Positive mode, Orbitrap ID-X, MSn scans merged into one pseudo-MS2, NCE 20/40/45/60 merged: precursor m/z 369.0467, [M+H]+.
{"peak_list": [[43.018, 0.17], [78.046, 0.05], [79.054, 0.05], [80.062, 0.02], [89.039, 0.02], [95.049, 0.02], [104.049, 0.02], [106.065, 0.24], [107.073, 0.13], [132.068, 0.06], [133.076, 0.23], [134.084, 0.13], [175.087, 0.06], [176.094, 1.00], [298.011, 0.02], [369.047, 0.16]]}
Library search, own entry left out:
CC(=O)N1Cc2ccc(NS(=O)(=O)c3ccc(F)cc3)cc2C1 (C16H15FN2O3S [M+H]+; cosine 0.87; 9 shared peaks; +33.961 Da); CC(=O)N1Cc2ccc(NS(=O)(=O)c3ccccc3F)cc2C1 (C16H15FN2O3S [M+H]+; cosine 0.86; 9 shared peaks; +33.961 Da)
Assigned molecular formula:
C16H14ClFN2O3S
Structure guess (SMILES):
N1(C(C)=O)Cc2ccc(NS(=O)(=O)c3cc(F)cc(Cl)c3)cc2C1
